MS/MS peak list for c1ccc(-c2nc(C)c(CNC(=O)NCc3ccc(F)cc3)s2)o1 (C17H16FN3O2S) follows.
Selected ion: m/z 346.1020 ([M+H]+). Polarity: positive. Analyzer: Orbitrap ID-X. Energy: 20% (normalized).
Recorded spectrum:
strong (>30%): 346.1013
medium (5-30%): 221.0378
weak (<5%): 178.0318
